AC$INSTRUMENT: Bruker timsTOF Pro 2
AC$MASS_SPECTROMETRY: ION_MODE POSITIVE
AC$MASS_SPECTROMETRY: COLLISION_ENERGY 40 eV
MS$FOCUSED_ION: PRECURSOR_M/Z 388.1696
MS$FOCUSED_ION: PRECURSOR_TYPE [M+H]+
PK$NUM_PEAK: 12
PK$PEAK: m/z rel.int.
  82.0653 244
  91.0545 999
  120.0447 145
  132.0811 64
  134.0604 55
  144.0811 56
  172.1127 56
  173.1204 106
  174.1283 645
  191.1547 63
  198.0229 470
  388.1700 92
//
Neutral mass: 387.1617
Formulas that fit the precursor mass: C20H25N3O3S (+1.7 ppm), C15H25F4N3O2S (+5.1 ppm), C22H23F2NO3 (-5.9 ppm); 94 CHNOPSFCl formulas within 10 ppm
Suggest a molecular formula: C20H25N3O3S
What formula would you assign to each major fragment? 198.0229 C8H8NO3S+; 174.1283 C12H16N+; 120.0447 C7H6NO+; 91.0545 C7H7+; 82.0653 C5H8N+
Write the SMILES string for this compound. CS(=O)(=O)Nc1ccccc1C(=O)NC1CCN(Cc2ccccc2)CC1
